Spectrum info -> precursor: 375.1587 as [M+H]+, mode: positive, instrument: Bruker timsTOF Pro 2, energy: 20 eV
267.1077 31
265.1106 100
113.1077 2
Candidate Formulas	C19H23ClN4O2 (+1.3 ppm), C25H18N4 (-4.6 ppm), C14H25F3N2O4S (+7.2 ppm), C14H21ClF2N8 (-8.4 ppm); 101 CHNOPSFCl formulas within 10 ppm
Formula	C19H23ClN4O2
Fragments	265.1106 C14H18ClN2O+
Smiles	CC(c1nc(C2CC2)no1)N1CCN(C(=O)Cc2ccccc2Cl)CC1
